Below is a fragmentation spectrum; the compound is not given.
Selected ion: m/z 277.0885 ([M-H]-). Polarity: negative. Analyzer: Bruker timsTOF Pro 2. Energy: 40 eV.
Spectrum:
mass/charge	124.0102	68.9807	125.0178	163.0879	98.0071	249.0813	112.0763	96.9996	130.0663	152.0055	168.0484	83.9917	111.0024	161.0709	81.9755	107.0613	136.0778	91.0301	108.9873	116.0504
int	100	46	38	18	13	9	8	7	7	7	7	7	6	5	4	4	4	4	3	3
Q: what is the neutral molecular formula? C11H14N6OS. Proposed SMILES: CC(C(=O)NCc1nc(-c2nn[nH]n2)cs1)C1CC1.
